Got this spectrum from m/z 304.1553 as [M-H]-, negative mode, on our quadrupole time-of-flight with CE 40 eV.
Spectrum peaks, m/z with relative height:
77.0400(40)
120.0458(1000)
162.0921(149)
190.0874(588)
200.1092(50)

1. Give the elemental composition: C17H23NO4
2. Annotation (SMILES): c1ccc(C(=O)N2CCCC(OCCC)CC2)cc1C(=O)O
3. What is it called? 3-(4-propoxyazepane-1-carbonyl)benzoic acid
